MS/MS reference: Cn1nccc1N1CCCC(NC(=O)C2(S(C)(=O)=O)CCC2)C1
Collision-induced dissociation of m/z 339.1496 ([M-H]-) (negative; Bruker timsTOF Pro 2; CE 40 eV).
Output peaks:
m/z (Th): 63.9634 78.9866 105.0015 118.0084 133.0328
Intensity: 0.07 0.99 0.08 0.12 1.00
ion: [O2S-] [CH3O2S-] [C3H5O2S-] - [C5H9O2S-]
Ion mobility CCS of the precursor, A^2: 181.2
